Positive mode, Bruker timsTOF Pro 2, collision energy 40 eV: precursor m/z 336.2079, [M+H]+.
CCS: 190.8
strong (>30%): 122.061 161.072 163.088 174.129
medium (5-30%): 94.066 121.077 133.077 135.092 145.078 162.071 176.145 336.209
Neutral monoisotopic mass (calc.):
335.1998
Elemental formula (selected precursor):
C21H26N3O+
List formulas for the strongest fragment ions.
174.129 C12H16N+; 163.088 C9H11N2O+; 161.072 C9H9N2O+; 122.061 C7H8NO+; 121.077 C7H9N2+
Give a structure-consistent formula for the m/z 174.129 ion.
C12H16N+
The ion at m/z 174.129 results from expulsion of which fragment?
C9H10N2O
Anyone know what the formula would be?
C21H25N3O
Unsaturation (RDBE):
11
Functional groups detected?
amide; benzene ring; piperidine; pyrimidine
Can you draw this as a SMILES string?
Cc1ncc(C(=O)N2CCC(c3ccccc3)CC2C)c(C2CC2)n1
